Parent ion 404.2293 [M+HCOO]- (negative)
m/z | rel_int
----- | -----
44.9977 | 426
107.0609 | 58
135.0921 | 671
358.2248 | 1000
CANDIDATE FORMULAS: C16H33ClF3N3 (-1.2 ppm), C19H37NOS2 (-1.6 ppm), C19H29N5O2 (-2.9 ppm), C19H34FNO2S (+4.6 ppm); 10 CHNOPSFCl formulas within 5 ppm
FORMULA: C19H29N5O2
SMILES: O=C(Cc1n[nH]c2c1CCCC2)NC1CCCN(C(=O)N2CCCC2)C1
INSTRUMENT: Orbitrap ID-X
COLLISION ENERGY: NCE 15/20/60 merged
